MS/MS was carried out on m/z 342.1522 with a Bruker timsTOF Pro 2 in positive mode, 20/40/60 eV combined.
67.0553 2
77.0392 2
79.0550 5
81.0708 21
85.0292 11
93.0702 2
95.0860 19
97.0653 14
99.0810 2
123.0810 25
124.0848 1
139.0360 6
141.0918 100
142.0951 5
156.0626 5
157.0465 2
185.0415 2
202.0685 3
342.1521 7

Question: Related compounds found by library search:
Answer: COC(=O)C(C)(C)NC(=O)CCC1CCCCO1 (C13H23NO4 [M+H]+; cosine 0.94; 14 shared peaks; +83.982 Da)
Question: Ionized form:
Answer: [M+H]+
Question: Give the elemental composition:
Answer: C17H21F2NO4
Question: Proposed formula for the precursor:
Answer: C17H22F2NO4+
Question: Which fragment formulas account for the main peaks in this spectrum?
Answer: 156.0626 C8H8F2N+, 141.0918 C8H13O2+, 139.0360 C8H5F2+, 123.0810 C8H11O+, 97.0653 C6H9O+, 95.0860 C7H11+, 85.0292 C4H5O2+, 81.0708 C6H9+
Question: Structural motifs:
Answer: carboxylic acid, amide, benzene ring, aryl fluoride
Question: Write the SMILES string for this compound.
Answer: CC(NC(=O)CCC1CCCCO1)(C(=O)O)c1cc(F)ccc1F
